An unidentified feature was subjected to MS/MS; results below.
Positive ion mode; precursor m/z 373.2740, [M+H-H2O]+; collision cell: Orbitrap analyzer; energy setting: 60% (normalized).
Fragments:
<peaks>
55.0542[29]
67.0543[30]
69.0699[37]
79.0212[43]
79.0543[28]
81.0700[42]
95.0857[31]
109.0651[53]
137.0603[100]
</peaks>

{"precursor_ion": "C24H37O3+", "formula": "C24H38O4", "rdbe": "6", "smiles": "COC1=C(OC)C(O)C(CC=C(C)CCC=C(C)CCC=C(C)C)C(C)C1=O", "name": "antroquinonol", "main_genus": "Taiwanofungus"}
